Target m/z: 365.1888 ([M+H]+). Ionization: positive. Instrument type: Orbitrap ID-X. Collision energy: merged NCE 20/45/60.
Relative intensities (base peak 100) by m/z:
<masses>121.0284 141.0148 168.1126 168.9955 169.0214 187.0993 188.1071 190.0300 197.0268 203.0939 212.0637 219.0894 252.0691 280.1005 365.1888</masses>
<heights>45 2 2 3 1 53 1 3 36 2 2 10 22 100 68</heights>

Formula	C19H28N2O3S
Smiles	CCS(=O)(=O)c1ccc(C(=O)N2CCCC2CN2CCCCC2)cc1
